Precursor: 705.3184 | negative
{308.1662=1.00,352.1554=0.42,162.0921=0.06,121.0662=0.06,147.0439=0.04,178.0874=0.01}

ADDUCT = [2M-H]-
FORMULA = C21H23NO4
FRAGMENTS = 352.1554 C21H22NO4-; 308.1662 C20H22NO2-; 162.0921 C10H12NO-; 147.0439 C9H7O2-; 121.0662 C8H9O-
SMILES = COc1cccc(CC(=O)N2CCC(C(=O)O)(c3ccccc3)CC2)c1
INSTRUMENT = Bruker timsTOF Pro 2
COLLISION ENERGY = 20/40/60 eV combined
CCS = 265.8
